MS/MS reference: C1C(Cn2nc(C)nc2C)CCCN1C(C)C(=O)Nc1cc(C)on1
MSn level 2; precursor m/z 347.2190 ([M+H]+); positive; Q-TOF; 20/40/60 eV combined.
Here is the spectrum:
Intense (over 30%): 124.112	221.177	347.220 | Moderate (5 to 30%): 70.065	112.113	250.155 | Faint (up to 5%): 96.081	111.056
